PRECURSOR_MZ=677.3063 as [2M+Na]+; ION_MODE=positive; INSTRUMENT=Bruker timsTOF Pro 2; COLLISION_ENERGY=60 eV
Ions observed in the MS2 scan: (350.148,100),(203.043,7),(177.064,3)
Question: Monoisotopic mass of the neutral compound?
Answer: 327.1583
Question: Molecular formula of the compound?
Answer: C18H21N3O3
Question: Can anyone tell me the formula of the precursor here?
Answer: C36H42N6NaO6+
Question: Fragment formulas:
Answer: 350.148 C18H21N3NaO3+, 203.043 C8H8N2NaO3+
Question: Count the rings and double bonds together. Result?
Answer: 10
Question: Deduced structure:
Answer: O=C(NCCNC(=O)c1ccco1)NCC1CC1c1ccccc1
